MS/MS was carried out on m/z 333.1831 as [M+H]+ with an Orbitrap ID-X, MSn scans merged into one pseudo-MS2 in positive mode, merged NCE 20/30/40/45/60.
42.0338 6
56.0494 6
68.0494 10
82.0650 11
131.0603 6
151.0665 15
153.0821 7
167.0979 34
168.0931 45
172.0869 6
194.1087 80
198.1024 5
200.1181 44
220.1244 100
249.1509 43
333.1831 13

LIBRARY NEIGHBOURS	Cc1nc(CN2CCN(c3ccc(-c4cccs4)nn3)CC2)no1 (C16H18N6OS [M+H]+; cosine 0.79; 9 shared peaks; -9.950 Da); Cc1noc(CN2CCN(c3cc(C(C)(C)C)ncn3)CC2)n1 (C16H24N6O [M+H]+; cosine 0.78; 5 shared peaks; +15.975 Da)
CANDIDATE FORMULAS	C16H21FN6O (-0.8 ppm), C21H23F3 (+1.9 ppm), C19H20N6 (+2.6 ppm), C15H25FN2O5 (+3.2 ppm); 17 CHNOPSFCl formulas within 5 ppm
FORMULA	C16H21FN6O
GROUPS	tertiary amine, piperazine, pyrimidine, aryl fluoride
SMILES	Cc1nnc(CN2CCN(c3nc(C4CC4)nc(C)c3F)CC2)o1
